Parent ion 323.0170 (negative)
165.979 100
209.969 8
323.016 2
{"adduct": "[M-H]-", "formula": "C13H12N2O4S2", "fragments": "165.979 C7H4NS2-", "rdbe": "9", "smiles": "O=C(O)C1COCCN1C(=O)c1cnc(-c2cccs2)s1", "instrument": "Bruker timsTOF Pro 2", "collision_energy": "stepped 20/40/60 eV", "ccs": "176.2"}
